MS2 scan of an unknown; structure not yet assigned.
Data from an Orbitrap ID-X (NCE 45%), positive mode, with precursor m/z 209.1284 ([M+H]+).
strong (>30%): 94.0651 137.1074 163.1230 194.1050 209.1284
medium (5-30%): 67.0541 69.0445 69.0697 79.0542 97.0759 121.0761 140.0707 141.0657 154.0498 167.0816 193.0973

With [M+H]+ as the ion type, we get M = 209.1284 - 1.0073 = 208.1211.
2 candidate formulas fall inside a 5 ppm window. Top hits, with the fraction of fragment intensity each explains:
C11H16N2O2 -0.3 ppm, 99%
C6H17ClN6 +3.9 ppm, 4%
Peak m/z 163.1230 is consistent with C10H15N2+, a subformula of C11H16N2O2 but not of C6H17ClN6.
C11H16N2O2 accounts for the largest share of fragment intensity and is selected (-0.3 ppm, RDBE 5).
Assign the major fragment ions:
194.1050 C10H14N2O2+, loss of a methyl radical (CH3)
193.0973 C10H13N2O2+, loss of CH4
167.0816 C8H11N2O2+, loss of propene (C3H6)
163.1230 C10H15N2+, loss of formic acid (or H2O + CO) (CH2O2)
137.1074 C8H13N2+, loss of C3H4O2
121.0761 C7H9N2+, loss of C4H8O2
94.0651 C6H8N+, loss of C5H9NO2
Putative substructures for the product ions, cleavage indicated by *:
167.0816 *c1nc2c([nH]1)CC(C(=O)O)CC2
163.1230 *C1CCc2nc(C(C)C)[nH]c2C1
Record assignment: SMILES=CC(C)c1nc2c([nH]1)CC(C(=O)O)CC2; formula=C11H16N2O2
